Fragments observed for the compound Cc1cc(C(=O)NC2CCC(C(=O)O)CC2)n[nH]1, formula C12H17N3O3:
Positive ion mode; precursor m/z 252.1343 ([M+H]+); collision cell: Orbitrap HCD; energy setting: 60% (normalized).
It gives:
MZ;RA;label
53.038;0.097;C4H5+
54.034;0.036;C3H4N+
79.054;0.104;C6H7+
81.070;0.398;C6H9+
109.039;0.662;C5H5N2O+
127.050;1.000;
